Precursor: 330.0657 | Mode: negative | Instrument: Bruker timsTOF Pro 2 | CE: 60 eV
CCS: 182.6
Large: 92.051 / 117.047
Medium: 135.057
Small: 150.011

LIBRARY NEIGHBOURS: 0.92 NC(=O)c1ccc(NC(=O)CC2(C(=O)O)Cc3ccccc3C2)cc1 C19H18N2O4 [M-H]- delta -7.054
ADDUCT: [M-H]-
FORMULA: C16H14ClN3O3
FRAGMENTS: 135.057 C7H7N2O-; 117.047 C7H5N2-; 92.051 C6H6N-
GROUPS: amide, benzene ring, aryl chloride
SMILES: NC(=O)c1ccc(NC(=O)CNC(=O)c2cccc(Cl)c2)cc1
NAME: 4-{2-[(3-chlorophenyl)formamido]acetamido}benzamide
